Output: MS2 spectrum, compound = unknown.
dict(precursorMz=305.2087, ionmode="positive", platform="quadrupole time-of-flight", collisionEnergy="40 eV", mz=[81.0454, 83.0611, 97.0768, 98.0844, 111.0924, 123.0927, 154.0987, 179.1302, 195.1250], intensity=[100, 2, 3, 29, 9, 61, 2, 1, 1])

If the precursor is [M+H]+, then M = 305.2087 - 1.0073 = 304.2014 Da.
Mass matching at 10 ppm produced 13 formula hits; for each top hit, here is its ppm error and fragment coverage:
C15H24N6O +0.9 ppm, 100%
C15H32N2S2 +2.4 ppm, 21%
C12H25FN6O2 -2.9 ppm, 100%
C13H29N4O2P -4.6 ppm, 100%
C15H29FN2OS +9.7 ppm, 99%
Rather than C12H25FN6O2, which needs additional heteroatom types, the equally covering C15H24N6O is selected (+0.9 ppm, RDBE 7).
Assigned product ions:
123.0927 C7H11N2+, loss of C8H14N4O
111.0924 C6H11N2+, loss of C9H14N4O
98.0844 C5H10N2+, loss of C10H15N4O
97.0768 C5H9N2+, loss of C10H16N4O
81.0454 C4H5N2+, loss of C11H20N4O
Annotated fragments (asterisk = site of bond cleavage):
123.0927 *Cc1ccnn1C(C)C
111.0924 *c1ccnn1C(C)C
98.0844 *C1CN(*)CCN1C
97.0768 *C1CN(*)CCN1C
So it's Cc1noc(C2CN(Cc3ccnn3C(C)C)CCN2C)n1, which fits C15H24N6O.
